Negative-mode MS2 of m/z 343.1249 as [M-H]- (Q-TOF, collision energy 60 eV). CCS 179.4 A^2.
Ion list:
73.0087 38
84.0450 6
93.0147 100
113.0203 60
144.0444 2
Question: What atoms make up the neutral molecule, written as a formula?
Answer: C19H18F2N2O2
Question: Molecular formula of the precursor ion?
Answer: C19H17F2N2O2-
Question: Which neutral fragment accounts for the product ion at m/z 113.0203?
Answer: C13H14N2O2
Question: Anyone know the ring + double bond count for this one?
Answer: 11
Question: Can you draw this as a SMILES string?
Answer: O=C(NCc1ccccc1CN1CCCC1=O)c1cccc(F)c1F
Question: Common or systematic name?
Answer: 2,3-difluoro-N-({2-[(2-oxopyrrolidin-1-yl)methyl]phenyl}methyl)benzamide
